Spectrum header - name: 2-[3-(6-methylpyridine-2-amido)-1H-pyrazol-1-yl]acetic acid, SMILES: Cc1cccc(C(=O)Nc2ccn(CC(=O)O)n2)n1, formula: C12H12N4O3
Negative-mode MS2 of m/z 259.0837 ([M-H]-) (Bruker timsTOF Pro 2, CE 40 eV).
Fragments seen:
**intense** 92.050 [C6H6N-],135.056 [C7H7N2O-]
**moderate** 122.037 [C5H4N3O-]
